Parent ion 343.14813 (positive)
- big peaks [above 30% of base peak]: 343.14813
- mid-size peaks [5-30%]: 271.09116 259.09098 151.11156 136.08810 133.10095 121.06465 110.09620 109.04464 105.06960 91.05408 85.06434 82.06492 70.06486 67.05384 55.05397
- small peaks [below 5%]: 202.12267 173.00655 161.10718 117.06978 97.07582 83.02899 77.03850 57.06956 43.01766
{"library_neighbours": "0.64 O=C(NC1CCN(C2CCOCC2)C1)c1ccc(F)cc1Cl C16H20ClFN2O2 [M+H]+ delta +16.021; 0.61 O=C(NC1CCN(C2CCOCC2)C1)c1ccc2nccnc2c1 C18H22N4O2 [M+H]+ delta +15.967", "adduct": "[M+H]+", "candidate_formulas": "C14H25F3N2S2 (-0.8 ppm), C17H16F2N6 (+1.2 ppm), C16H23FN2O3S (-1.4 ppm), C10H23ClN6O5 (-2.9 ppm), C16H21ClF2N4 (-4.2 ppm); 29 CHNOPSFCl formulas within 5 ppm", "formula": "C16H23FN2O3S", "precursor_ion": "C16H24FN2O3S+", "fragments": "271.09116 C12H16FN2O2S+; 259.09098 C11H16FN2O2S+; 121.06465 C8H9O+; 109.04464 C7H6F+; 82.06492 C5H8N+; 70.06486 C4H8N+; 67.05384 C5H7+; 55.05397 C4H7+", "groups": "tertiary amine, sulfonamide, benzene ring, pyrrolidine, aryl fluoride", "smiles": "Cc1cc(F)ccc1S(=O)(=O)NC1CCN(C2CCOCC2)C1", "instrument": "Orbitrap ID-X, MSn scans merged into one pseudo-MS2", "collision_energy": "stepped or merged NCE 20/30/40/45/60"}
